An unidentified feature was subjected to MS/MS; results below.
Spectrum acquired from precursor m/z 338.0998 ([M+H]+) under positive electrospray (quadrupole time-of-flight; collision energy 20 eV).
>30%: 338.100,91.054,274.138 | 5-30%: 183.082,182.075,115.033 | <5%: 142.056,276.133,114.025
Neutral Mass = 337.0919
Diagnostic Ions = 91.054 = benzyl/tropylium
Formula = C15H19N3O2S2
Smiles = Cc1cnc(N2CCN(S(=O)(=O)Cc3ccccc3)CC2)s1
